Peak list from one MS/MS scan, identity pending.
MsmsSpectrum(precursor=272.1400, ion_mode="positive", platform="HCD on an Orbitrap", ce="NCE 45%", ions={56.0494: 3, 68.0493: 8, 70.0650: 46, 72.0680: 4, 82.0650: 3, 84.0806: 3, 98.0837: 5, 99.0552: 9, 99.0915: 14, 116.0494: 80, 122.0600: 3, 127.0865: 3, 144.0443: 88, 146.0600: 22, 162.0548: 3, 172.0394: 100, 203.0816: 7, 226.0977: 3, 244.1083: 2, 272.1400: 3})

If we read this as [M+H]+, the neutral should be 272.1400 - 1.0073 = 271.1327 Da.
Note: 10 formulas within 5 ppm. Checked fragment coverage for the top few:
C8H17N9S -0.1 ppm, 43%
C7H19ClFN7O +1.3 ppm, 67%
C15H17N3O2 +2.4 ppm, 100%
best_formula=C15H17N3O2 ppm_error=+2.4 rdbe=9
Main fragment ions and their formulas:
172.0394 C10H6NO2+, loss of C5H12N2
146.0600 C9H8NO+, loss of C6H10N2O
144.0443 C9H6NO+, loss of C6H12N2O
116.0494 C8H6N+, loss of C7H12N2O2
99.0915 C5H11N2+, loss of C10H7NO2
99.0552 C4H7N2O+, loss of C11H11NO
70.0650 C4H8N+, loss of C11H10N2O2; pyrrolinium (proline/pyrrolidine immonium)
Cleaved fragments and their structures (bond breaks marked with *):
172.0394 *C(=O)c1cc(=O)[nH]c2ccccc12
146.0600 *c1cc(=O)[nH]c2ccccc12
144.0443 *c1cc(=O)[nH]c2ccccc12
99.0915 *N(C)C1CCNC1
It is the C15H17N3O2 compound drawn as CN(C(=O)c1cc(=O)[nH]c2ccccc12)C1CCNC1.
